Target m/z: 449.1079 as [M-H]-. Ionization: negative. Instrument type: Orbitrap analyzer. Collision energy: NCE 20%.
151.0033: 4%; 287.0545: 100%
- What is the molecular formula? C21H22O11
- For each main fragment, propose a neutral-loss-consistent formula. 151.0033 C7H3O4-
- What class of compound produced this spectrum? Flavonoid glycosides
- What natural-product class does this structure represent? Shikimates and Phenylpropanoids > Flavonoids
- What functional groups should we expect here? ketone, phenol, alcohol, glycoside, benzene ring
- Proposed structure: O=C1CC(c2ccc(O)c(O)c2)Oc2cc(OC3OC(CO)C(O)C(O)C3O)cc(O)c21
- What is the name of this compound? Eriodictyol-7-O-glucoside
- Source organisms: Viscum coloratum, Viscum articulatum, Mentha x piperita and others
